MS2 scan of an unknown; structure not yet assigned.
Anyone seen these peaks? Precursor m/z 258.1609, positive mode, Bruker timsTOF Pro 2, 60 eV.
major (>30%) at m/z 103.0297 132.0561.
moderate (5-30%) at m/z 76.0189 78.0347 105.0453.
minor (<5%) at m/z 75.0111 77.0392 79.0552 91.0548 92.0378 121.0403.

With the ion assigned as [M+H]+, the free molecule has mass 258.1609 - 1.0073 = 257.1536.
Against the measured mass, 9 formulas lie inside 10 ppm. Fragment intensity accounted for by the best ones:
C15H19N3O +3.2 ppm, 100%
C13H24NO2P -3.3 ppm, 87%
C14H24ClNO -4.0 ppm, 62%
C8H16FN9 +9.2 ppm, 32%
Most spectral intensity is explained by C15H19N3O; it sits at +3.2 ppm with RDBE 8.
Subformula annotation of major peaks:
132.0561 C7H6N3+, loss of C8H14O
105.0453 C6H5N2+, loss of C9H15NO
103.0297 C6H3N2+, loss of C9H17NO
78.0347 C5H4N+, loss of C10H16N2O
76.0189 C5H2N+, loss of C10H18N2O
75.0111 C5HN+, loss of C10H19N2O
Fragment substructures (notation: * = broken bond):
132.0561 *CN(*)c1cccc(C#N)n1
105.0453 *c1cccc(C#N)n1
103.0297 *c1cccc(C#N)n1
78.0347 *c1cccc(*)n1
Correct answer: C1CC2(CCOCC2)C(C)N1c1cccc(C#N)n1 with formula C15H19N3O
